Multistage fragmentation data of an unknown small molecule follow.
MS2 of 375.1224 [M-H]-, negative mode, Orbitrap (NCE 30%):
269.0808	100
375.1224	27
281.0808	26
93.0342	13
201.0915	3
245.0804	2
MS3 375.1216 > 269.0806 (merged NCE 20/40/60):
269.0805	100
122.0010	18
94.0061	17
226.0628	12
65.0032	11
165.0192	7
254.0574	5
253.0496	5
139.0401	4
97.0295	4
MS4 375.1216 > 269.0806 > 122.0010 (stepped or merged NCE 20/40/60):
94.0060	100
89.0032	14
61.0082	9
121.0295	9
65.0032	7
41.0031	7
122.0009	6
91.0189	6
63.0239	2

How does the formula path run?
C23H19O5- -(C7H6O)-> C16H13O4-
{"formula": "C23H20O5", "class": "Linear diarylheptanoids", "smiles": "COc1cc(O)c(Cc2ccccc2O)c(O)c1C(=O)C=Cc1ccccc1"}
